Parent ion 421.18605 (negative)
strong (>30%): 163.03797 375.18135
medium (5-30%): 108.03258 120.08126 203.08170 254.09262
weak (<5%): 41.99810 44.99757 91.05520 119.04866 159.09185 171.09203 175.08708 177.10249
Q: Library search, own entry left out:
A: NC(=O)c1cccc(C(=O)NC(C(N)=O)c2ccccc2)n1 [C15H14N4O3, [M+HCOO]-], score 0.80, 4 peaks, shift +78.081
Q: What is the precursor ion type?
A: [M+HCOO]-
Q: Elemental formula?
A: C22H24N4O2
Q: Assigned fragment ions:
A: 375.18135 C22H23N4O2-; 163.03797 C7H5N3O2-; 120.08126 C8H10N-
Q: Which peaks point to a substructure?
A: 41.99810 = cyanate
Q: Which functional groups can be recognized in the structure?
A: amide, benzene ring, pyrazole
Q: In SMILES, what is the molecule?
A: Cc1cccc(C)c1NC(=O)CNC(=O)c1cnn(Cc2ccccc2)c1C
Q: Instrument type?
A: Orbitrap ID-X, MSn scans merged into one pseudo-MS2
Q: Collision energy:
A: stepped or merged NCE 15/20/40/60
